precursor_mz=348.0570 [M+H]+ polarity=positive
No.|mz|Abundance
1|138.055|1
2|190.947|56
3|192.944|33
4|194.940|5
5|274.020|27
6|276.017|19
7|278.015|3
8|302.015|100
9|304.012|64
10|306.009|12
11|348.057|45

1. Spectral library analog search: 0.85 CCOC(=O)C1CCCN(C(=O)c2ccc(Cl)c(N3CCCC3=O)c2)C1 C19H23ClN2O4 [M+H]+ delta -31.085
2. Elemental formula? C15H16Cl2FNO3
3. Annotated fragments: 302.015 C13H11Cl2FNO2+; 274.020 C12H11Cl2FNO+; 190.947 C7H2Cl2FO+
4. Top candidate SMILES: CCOC(=O)C1CCCN(C(=O)c2cc(F)c(Cl)cc2Cl)C1
5. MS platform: Bruker timsTOF Pro 2
6. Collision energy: 20 eV
7. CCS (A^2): 172.1
